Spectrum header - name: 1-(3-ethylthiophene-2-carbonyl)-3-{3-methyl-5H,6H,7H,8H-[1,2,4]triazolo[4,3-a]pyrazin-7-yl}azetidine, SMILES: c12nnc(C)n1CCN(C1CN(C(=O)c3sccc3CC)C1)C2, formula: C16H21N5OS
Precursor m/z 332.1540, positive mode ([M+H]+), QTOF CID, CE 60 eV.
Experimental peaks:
strong (>30%): 77.039 111.027 139.022
medium (5-30%): 67.055 78.046 81.045 96.056 97.011 106.041 110.071 121.011 122.072 123.998 137.082 141.017 165.114
weak (<5%): 84.056 85.011 96.003
CCS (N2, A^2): 180.2
